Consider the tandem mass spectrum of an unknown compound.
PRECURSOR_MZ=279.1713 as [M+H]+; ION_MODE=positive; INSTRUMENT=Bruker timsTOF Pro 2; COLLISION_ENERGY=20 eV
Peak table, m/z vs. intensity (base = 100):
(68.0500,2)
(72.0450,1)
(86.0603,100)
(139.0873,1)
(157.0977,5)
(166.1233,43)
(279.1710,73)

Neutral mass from [M+H]+: 279.1713 - 1.0073 = 278.1640 Da.
10 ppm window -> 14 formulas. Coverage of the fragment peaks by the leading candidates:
C8H22N8OS +1.1 ppm, 100%
C15H22N2O3 +3.5 ppm, 100%
C9H23N6O2P +7.2 ppm, 100%
Result: C15H22N2O3 (+3.5 ppm, RDBE 6). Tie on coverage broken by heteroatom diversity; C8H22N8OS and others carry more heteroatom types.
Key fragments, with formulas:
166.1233 C10H16NO+, loss of C5H7NO2
157.0977 C7H13N2O2+, loss of C8H10O
86.0603 C4H8NO+, loss of C11H15NO2
Identified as c1ccc(C)c(OCCNC(=O)C2CC(O)CN2)c1C (molecular formula C15H22N2O3).
